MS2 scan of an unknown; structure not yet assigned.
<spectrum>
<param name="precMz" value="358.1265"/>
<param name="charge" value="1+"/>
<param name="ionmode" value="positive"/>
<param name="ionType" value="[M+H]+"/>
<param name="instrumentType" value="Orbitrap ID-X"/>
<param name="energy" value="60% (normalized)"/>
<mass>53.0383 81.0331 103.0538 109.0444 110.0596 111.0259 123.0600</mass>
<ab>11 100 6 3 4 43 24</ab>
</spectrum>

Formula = C20H20FNO2S
Smiles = O=C(CCc1ccccc1F)N(CCc1cccs1)Cc1ccoc1
